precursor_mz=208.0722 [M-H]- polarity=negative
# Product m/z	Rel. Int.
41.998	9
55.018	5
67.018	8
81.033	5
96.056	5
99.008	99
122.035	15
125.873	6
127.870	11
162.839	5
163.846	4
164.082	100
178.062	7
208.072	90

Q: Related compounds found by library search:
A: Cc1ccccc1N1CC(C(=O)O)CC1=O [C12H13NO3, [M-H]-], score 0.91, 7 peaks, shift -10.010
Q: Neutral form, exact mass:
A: 209.0800
Q: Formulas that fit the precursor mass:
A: C7H13F2N3S (-1.7 ppm), C9H11N3O3 (-2.7 ppm)
Q: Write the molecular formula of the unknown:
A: C9H11N3O3
Q: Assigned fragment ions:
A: 178.062 C8H8N3O2-, 164.082 C8H10N3O-, 122.035 C5H4N3O-, 99.008 C4H3O3-, 96.056 C4H6N3-, 67.018 C4H3O-, 55.018 C3H3O-, 41.998 CNO-
Q: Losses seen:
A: CH2O (formaldehyde) to 178.062; CO2 (carbon dioxide) to 164.082
Q: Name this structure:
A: 1-(1-methyl-1H-pyrazol-3-yl)-5-oxopyrrolidine-3-carboxylic acid
Q: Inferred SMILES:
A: Cn1ccc(N2CC(C(=O)O)CC2=O)n1
Q: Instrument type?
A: Orbitrap ID-X
Q: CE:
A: stepped or merged NCE 20/30/60
